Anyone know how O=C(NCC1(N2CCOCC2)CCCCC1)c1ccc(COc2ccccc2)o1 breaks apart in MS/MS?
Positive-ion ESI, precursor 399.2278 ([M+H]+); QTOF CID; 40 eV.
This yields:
m/z 190.1233   100 | 124.0397   88 | 88.0758   66 | 201.0552   56 | 219.1260   49 | 95.0859   37 | 173.0603   21 | 218.1181   18.
